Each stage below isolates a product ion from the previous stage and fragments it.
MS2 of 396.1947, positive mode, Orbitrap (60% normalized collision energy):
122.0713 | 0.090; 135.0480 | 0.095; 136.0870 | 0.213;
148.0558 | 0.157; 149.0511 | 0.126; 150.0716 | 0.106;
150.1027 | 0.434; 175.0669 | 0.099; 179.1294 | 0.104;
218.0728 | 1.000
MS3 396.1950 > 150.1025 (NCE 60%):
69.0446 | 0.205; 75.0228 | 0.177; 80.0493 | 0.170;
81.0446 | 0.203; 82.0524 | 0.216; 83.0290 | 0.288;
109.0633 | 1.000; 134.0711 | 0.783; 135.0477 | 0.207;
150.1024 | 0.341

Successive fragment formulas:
C20H23FN7O+ -(C12H11FN4O)-> C8H12N3+
ADDUCT	[M+H]+
FORMULA	C20H22FN7O
SMILES	Cc1cc(NC(=O)N2CCCC(c3ccnc(N)n3)C2)nn1-c1cccc(F)c1
